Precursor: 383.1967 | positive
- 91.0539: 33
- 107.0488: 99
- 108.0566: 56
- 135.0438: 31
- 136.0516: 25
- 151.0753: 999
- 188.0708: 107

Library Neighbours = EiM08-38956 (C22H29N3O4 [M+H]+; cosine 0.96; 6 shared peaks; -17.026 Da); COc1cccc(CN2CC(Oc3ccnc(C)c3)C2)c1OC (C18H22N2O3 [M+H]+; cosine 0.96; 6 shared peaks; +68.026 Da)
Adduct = [M+H]+
Formula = C22H26N2O4
Precursor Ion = C22H27N2O4+
Fragments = 188.0708 C11H10NO2+; 151.0753 C9H11O2+; 108.0566 C7H8O+; 107.0488 C7H7O+; 91.0539 C7H7+
Groups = amide; lactam; methoxy; benzene ring
Smiles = CCN(Cc1ccc(OC)c(OC)c1)C(=O)c1ccc2c(c1)CCCC(=O)N2
Instrument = Orbitrap ID-X
Collision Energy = stepped or merged NCE 15/20/60
